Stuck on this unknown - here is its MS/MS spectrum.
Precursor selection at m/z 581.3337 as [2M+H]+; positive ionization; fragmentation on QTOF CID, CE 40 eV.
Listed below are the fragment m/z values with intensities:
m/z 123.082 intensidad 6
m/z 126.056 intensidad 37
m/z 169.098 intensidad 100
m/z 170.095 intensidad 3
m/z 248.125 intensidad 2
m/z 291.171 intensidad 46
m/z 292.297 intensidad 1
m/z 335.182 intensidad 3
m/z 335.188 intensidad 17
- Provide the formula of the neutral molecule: C16H22N2O3
- Library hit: N-[2-(3,5-dimethylphenoxy)ethyl]-1-methyl-5-oxopyrrolidine-3-carboxamide
- Structure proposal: Cc1cc(C)cc(OCCNC(=O)C2CC(=O)N(C)C2)c1
